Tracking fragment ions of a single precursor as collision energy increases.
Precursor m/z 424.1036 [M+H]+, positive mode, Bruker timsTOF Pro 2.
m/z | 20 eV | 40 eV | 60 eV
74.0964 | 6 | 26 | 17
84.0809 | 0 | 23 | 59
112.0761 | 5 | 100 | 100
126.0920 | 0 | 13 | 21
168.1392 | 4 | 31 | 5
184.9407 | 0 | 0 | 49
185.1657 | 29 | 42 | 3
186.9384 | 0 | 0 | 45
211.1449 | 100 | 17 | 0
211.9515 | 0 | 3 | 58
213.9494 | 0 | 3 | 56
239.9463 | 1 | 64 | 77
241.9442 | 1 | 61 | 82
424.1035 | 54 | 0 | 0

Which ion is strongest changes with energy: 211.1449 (C11H19N2O2+) at the low end, 112.0761 (C6H10NO+) at the high end.
What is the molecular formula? C19H23BrFN3O2
Any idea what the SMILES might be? CC(C)N(C)C(=O)C1CCN(C(=O)c2cc3c(F)cc(Br)cc3[nH]2)CC1
